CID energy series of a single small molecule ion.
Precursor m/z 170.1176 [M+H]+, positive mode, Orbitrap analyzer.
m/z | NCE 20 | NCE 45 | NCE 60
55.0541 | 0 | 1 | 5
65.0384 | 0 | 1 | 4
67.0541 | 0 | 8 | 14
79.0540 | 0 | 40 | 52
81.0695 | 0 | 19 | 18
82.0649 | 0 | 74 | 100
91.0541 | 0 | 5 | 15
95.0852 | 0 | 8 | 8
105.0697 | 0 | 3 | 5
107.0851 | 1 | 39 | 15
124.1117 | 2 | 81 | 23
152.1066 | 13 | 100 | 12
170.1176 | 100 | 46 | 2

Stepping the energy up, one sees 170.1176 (C9H16NO2+) lose its lead to 82.0649 (C5H8N+).
Annotate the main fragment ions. 152.1066 C9H14NO+; 124.1117 C8H14N+; 107.0851 C8H11+; 91.0541 C7H7+; 82.0649 C5H8N+; 81.0695 C6H9+; 79.0540 C6H7+; 67.0541 C5H7+. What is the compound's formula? C9H15NO2. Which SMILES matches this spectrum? C1CC2CCNC2CC1C(=O)O.
